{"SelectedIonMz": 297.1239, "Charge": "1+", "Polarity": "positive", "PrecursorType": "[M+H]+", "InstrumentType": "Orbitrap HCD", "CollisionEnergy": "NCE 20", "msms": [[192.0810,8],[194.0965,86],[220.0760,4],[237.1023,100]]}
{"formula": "C17H16N2O3", "fragments": "237.1023 C15H13N2O+; 220.0760 C15H10NO+; 194.0965 C14H12N+; 192.0810 C14H10N+", "neutral_losses": "C2H4O2 (acetic acid) to 237.1023", "class": "Benzazepines / Dibenzazepines", "groups": "ester, urea, benzene ring", "name": "Eslicarbazepine acetate", "smiles": "CC(=O)OC1Cc2ccccc2N(C(N)=O)c2ccccc21"}
